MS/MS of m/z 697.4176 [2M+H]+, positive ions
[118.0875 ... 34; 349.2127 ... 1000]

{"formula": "C19H28N2O4", "smiles": "O=C(CCC1CCCCC1)N1CCN(Cc2cc(=O)c(O)co2)CC1", "instrument": "Bruker timsTOF Pro 2", "collision_energy": "20 eV", "ccs": "261.4"}
